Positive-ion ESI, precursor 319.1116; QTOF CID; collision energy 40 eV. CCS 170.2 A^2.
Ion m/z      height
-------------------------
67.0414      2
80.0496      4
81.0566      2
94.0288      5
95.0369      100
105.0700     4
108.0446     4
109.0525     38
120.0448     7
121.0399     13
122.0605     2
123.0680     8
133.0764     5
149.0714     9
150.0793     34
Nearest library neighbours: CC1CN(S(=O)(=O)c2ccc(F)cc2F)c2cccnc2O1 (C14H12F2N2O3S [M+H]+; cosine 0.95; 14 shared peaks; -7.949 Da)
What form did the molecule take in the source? [M+H]+
Anyone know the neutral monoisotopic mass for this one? 318.1038
Possible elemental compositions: C16H15F5O (+0.1 ppm), C16H18N2O3S (+1.6 ppm), C14H15FN6S (-6.2 ppm), C12H24ClFO4S (-7.7 ppm); 64 CHNOPSFCl formulas within 10 ppm
So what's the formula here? C16H18N2O3S
In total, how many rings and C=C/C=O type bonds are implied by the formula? 9
Which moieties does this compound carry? sulfonamide, benzene ring, pyridine
Which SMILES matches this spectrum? Cc1ccc(S(=O)(=O)N2CC(C)Oc3ncccc32)c(C)c1
